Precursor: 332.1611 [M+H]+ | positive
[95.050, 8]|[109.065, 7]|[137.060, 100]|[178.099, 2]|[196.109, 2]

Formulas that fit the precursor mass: C17H27ClFNS (+0.4 ppm), C17H21N3O4 (+1.9 ppm), C12H22ClN7O2 (+4.4 ppm), C11H23F2N3O6 (-5.0 ppm); 44 CHNOPSFCl formulas within 10 ppm
What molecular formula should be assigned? C17H21N3O4
Product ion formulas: 137.060 C8H9O2+, 109.065 C7H9O+, 95.050 C6H7O+
SMILES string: Cc1oc(C)c(C(=O)N2CCCCC2c2[nH]ncc2C(=O)O)c1C
Instrument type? Bruker timsTOF Pro 2
Collision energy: 40 eV
Collision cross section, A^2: 173.4
